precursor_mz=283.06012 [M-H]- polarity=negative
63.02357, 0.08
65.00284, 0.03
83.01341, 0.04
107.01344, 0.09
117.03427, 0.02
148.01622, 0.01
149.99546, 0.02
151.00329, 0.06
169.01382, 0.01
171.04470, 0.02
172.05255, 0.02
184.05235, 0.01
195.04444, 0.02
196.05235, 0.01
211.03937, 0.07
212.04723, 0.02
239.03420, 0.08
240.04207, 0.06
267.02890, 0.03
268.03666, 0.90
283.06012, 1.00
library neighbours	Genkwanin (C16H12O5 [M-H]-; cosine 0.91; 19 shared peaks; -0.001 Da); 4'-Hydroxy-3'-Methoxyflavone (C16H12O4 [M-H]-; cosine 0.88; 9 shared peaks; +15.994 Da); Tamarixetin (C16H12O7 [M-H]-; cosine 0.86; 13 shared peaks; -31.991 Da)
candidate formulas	C10H13N4O4P (-0.2 ppm), C11H12F4O4 (+0.8 ppm), C14H14F2O2S (-3.0 ppm), C16H12O5 (-3.8 ppm), C7H14FN4O5P (-4.2 ppm); 24 CHNOPSFCl formulas within 5 ppm
formula	C16H12O5
precursor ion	C16H11O5-
neutral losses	CH3 (a methyl radical) to 268.03666
class	O-methylated flavonoids
np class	Shikimates and Phenylpropanoids; Flavonoids; Flavones
name	acacetin
smiles	c1cc(-c2cc(=O)c3c(O)cc(O)cc3o2)ccc1OC
reported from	Ginkgo biloba, Carthamus tinctorius, Volkameria inermis and 106 more
instrument	Orbitrap ID-X
collision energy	NCE 20/45/60 merged
